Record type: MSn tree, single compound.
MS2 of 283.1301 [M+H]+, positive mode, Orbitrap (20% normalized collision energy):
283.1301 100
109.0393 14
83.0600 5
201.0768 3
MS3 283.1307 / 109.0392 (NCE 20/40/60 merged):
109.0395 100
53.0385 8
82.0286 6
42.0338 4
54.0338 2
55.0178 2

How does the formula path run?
C14H15N6O+, minus C9H10N4 gives C5H5N2O+
formula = C14H14N6O
smiles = Cc1nc(-c2cccc(NC(=O)c3cnn(C)c3)c2)n[nH]1
name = 1-methyl-N-[3-(5-methyl-1H-1,2,4-triazol-3-yl)phenyl]-1H-pyrazole-4-carboxamide
